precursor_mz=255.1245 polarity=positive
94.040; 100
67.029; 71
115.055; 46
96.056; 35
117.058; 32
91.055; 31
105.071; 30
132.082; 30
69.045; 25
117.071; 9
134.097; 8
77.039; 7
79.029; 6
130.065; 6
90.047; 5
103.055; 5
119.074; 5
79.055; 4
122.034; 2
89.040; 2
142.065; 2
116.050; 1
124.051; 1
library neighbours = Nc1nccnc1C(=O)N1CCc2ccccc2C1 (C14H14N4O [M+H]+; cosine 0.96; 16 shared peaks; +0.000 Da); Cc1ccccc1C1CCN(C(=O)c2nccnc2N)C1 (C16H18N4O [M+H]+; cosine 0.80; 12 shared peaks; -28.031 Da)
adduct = [M+H-H2O]+
formula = C14H16N4O2
smiles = CNC(=O)CN(C)C(=O)c1cnn(-c2ccccc2)c1
instrument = Bruker timsTOF Pro 2
collision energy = 60 eV
ccs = 163.2
